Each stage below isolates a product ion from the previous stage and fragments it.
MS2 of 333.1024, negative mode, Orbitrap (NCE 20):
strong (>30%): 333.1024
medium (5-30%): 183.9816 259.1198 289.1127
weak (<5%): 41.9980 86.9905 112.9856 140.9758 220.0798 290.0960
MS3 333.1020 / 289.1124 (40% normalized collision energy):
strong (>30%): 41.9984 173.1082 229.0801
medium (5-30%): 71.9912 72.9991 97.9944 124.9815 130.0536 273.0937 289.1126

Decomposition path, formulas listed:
C15H17N4O3S-, minus CO2 gives C14H17N4OS-
Which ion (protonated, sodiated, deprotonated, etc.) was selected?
[M-H]-
What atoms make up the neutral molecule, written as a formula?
C15H18N4O3S
Can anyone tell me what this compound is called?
N-(4-butylphenyl)-2-[(3,5-dioxo-2,3,4,5-tetrahydro-1,2,4-triazin-6-yl)sulfanyl]acetamide
Tentative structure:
CCCCc1ccc(NC(=O)CSc2n[nH]c(=O)[nH]c2=O)cc1
